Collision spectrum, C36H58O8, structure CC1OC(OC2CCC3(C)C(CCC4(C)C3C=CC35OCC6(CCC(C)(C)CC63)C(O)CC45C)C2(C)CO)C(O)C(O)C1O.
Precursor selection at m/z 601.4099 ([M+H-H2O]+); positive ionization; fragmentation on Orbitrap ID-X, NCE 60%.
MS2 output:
57.033 42
75.044 100
95.085 26
105.069 27
119.085 26
145.101 72
147.116 34
187.148 34
